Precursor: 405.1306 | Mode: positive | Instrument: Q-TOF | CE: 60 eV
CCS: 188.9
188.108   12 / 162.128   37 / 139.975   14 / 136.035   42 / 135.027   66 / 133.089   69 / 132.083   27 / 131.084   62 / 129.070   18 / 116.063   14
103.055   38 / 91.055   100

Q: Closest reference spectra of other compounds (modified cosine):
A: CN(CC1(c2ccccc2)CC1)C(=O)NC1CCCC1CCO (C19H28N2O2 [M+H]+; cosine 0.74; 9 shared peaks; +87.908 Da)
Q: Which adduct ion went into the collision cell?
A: [M+H]+
Q: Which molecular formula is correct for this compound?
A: C20H24N2O3S2
Q: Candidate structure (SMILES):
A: CC1CC(NC(=O)N(C)CC2(c3ccccc3)CC2)c2ccsc2S1(=O)=O
